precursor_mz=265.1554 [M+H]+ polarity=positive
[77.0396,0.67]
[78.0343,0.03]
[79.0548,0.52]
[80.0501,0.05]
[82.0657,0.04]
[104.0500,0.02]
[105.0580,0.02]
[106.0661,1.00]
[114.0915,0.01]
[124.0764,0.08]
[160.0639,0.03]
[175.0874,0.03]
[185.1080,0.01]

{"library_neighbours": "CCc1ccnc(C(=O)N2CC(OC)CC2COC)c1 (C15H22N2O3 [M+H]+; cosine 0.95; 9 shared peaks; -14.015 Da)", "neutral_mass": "264.1474", "candidate_formulas": "C14H20N2O3 (+2.8 ppm), C12H25O4P (-3.5 ppm), C13H25ClO3 (-4.2 ppm), C7H17FN8O2 (+8.6 ppm); 13 CHNOPSFCl formulas within 10 ppm", "formula": "C14H20N2O3", "precursor_ion": "C14H21N2O3+", "groups": "amide; alcohol; methoxy; pyridine; pyrrolidine", "smiles": "CCc1ccnc(C(=O)N2CC(OC)CC2CO)c1", "instrument": "Bruker timsTOF Pro 2", "collision_energy": "60 eV", "ccs": "161.3"}
